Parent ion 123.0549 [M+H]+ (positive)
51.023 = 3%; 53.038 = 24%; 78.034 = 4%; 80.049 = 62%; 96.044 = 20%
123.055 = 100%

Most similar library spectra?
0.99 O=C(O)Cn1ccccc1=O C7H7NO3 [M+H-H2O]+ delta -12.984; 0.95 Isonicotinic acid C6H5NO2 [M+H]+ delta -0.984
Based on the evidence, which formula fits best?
C6H6N2O
NP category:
Alkaloids; Nicotinic acid alkaloids; Pyridine alkaloids
What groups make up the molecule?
amide; pyridine
Molecule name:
nicotinamide
Structure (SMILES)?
C(N)(=O)c1cccnc1
Has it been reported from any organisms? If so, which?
Homo sapiens, Crocus sativus, Mus musculus, Mallotus japonicus and others
Which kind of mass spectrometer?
Orbitrap ID-X
CE:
NCE 20/45/60 merged
